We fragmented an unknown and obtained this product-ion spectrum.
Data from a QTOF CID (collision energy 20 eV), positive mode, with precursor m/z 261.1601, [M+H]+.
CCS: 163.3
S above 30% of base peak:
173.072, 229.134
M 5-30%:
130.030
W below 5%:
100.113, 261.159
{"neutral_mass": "260.1525", "precursor_ion": "C15H21N2O2+", "fragments": "229.134 C14H17N2O+; 173.072 C10H9N2O+; 130.030 C8H4NO+", "neutral_losses": "CH4O (methanol) to 229.134", "formula": "C15H20N2O2", "rdbe": "7", "groups": "amide, methoxy, nitrile, benzene ring", "smiles": "COCCN(CC(C)C)C(=O)c1cccc(C#N)c1"}
